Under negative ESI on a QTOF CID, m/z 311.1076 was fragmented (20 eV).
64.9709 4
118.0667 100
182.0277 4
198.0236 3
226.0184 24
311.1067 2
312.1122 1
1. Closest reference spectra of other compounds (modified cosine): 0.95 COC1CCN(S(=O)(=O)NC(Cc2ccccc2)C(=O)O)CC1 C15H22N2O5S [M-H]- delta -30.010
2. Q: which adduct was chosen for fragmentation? [M-H]-
3. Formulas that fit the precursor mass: C14H20N2O4S (+1.6 ppm), C11H21FN2O5S (-2.1 ppm), C13H25ClO4S (-4.3 ppm), C12H19F3N2O2S (+9.4 ppm); 50 CHNOPSFCl formulas within 10 ppm
4. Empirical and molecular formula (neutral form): C14H20N2O4S
5. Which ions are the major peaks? 226.0184 C9H8NO4S-, 182.0277 C8H8NO2S-, 118.0667 C8H8N-, 64.9709 HO2S-
6. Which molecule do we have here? (2R)-2-{[(2-methylpyrrolidin-1-yl)sulfonyl]amino}-3-phenylpropanoic acid
7. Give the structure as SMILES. CC1CCCN1S(=O)(=O)NC(Cc1ccccc1)C(=O)O
